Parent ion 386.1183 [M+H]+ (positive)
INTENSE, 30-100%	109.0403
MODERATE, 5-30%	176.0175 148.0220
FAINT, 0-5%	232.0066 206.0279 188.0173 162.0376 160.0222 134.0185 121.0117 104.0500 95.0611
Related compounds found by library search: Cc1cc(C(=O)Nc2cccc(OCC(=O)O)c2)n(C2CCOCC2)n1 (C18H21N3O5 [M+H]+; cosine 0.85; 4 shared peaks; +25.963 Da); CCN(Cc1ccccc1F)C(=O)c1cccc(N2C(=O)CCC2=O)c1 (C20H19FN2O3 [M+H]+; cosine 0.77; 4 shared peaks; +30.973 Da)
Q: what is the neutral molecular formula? C19H19N3O4S
Suggested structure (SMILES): Cc1cc(C(=O)Nc2ccc3sc(C(=O)O)cc3c2)n(C2CCOCC2)n1
MS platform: Bruker timsTOF Pro 2
Collision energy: 60 eV
CCS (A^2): 200.8
